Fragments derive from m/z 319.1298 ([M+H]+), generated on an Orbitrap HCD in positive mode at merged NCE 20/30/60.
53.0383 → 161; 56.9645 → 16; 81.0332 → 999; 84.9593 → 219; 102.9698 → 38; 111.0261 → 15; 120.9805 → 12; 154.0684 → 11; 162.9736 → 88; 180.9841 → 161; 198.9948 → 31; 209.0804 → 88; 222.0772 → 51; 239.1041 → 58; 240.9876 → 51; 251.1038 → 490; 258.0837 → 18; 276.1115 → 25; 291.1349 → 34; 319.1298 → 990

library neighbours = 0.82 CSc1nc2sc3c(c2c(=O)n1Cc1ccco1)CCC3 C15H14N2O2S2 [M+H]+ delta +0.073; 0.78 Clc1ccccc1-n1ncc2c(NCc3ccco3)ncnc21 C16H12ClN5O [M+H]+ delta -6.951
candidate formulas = C17H14N6O (-1.2 ppm), C22H16F2 (+1.6 ppm), C15H23ClO5 (-2.8 ppm); 28 CHNOPSFCl formulas within 5 ppm
formula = C17H14N6O
fragments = 251.1038 C13H11N6+, 239.1041 C12H11N6+, 222.0772 C12H8N5+, 81.0332 C5H5O+, 53.0383 C4H5+
smiles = c1ccc(Nc2nc(NCc3ccco3)nc3nccnc23)cc1
